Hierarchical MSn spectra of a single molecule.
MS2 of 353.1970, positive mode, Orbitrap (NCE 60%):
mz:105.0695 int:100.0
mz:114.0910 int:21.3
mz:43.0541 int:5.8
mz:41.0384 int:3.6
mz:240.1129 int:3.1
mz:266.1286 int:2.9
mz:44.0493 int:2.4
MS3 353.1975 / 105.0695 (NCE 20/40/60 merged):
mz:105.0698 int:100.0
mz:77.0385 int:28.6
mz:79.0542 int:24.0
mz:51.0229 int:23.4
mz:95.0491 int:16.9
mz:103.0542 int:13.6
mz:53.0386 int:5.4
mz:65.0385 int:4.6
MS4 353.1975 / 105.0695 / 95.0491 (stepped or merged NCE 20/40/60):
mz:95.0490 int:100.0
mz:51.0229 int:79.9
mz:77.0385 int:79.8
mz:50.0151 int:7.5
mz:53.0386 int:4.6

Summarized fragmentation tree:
C20H25N4O2+, minus C12H16N4O2 gives C8H9+
PRECURSOR_TYPE: [M+H]+. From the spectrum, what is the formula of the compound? C20H24N4O2. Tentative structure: Cc1cccc(Cn2c(=O)n(CCNC(=O)C(C)C)c3ncccc32)c1. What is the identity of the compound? 2-METHYL-N-(2-{1-[(3-METHYLPHENYL)METHYL]-2-OXO-1H,2H,3H-IMIDAZO[4,5-B]PYRIDIN-3-YL}ETHYL)PROPANAMIDE.
